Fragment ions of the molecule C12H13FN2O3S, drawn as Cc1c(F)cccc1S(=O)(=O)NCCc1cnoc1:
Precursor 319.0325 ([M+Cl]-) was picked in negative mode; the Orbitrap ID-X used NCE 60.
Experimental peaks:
30-100%:
124.0569 / 188.0189 [C7H7FNO2S-]
5-30%:
77.9654 [NO2S-] / 78.9732 [HNO2S-] / 79.9810 [H2NO2S-] / 109.0459 [C7H6F-] / 125.0410
